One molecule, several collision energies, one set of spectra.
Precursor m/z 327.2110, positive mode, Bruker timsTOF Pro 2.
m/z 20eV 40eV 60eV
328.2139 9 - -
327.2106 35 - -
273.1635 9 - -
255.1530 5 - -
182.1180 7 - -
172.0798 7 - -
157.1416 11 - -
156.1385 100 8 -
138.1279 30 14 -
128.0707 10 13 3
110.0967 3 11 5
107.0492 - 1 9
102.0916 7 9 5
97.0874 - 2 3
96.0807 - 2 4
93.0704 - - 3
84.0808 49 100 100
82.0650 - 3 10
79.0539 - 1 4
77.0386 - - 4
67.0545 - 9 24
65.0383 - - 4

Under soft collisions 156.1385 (C9H18NO+) leads; under hard collisions 84.0808 (C5H10N+) leads.
adduct	[M+H]+
formula	C17H30N2O2S
smiles	CCSC1CCC(NC(=O)N2CCC(OCC3CC3)CC2)C1
